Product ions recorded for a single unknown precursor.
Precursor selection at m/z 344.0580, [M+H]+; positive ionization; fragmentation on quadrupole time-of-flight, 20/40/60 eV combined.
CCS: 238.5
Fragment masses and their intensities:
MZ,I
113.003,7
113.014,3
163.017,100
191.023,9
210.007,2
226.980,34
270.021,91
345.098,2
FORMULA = C12H13F4NO4S
GROUPS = ester, sulfonamide, benzene ring, trifluoromethyl, aryl fluoride
SMILES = CCOC(=O)CN(C)S(=O)(=O)c1ccc(F)c(C(F)(F)F)c1
